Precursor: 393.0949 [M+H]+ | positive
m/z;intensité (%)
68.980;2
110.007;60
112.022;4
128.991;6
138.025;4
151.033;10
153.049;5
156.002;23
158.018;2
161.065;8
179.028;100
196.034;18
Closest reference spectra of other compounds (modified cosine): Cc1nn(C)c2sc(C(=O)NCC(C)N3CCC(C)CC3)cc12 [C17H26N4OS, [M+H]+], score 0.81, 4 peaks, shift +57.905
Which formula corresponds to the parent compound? C18H18ClFN4OS
What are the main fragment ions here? 161.065 C10H8FN+
What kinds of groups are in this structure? amide, aniline nitrogen, benzene ring, pyrrolidine, thiophene, pyrazole, aryl fluoride
Structure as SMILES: Cc1nn(C)c2sc(C(=O)NC3CCN(c4ccc(Cl)c(F)c4)C3)cc12
Which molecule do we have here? N-[1-(4-chloro-3-fluorophenyl)pyrrolidin-3-yl]-1,3-dimethyl-1H-thieno[2,3-c]pyrazole-5-carboxamide
Which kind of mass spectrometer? Bruker timsTOF Pro 2
Which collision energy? 60 eV
Collision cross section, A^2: 197.0
